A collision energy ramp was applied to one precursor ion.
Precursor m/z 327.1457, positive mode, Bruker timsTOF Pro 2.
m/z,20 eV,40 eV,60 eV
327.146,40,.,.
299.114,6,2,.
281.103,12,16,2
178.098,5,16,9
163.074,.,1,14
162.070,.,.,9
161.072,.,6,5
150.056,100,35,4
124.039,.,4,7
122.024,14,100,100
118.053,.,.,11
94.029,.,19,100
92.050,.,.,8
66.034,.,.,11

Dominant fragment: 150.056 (C8H8NO2+) at low energy, 122.024 (C6H4NO2+) at high energy.
Q: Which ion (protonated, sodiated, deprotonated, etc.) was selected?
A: [M+H]+
Q: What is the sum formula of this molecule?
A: C17H18N4O3
Q: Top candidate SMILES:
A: CCOc1ncccc1C(=O)Nc1ccc2c(c1)n(C)c(=O)n2C
